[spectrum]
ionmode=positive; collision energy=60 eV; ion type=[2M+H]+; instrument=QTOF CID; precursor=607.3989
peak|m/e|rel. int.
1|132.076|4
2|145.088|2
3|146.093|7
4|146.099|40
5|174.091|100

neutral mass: 303.1947
formula: C17H25N3O2
smiles: CN(C)C1CN(C(=O)c2cc(C3CC3)[nH]c2C2CC2)CC1O
name: (3S,4S)-1-(2,5-dicyclopropyl-1H-pyrrole-3-carbonyl)-4-(dimethylamino)pyrrolidin-3-ol
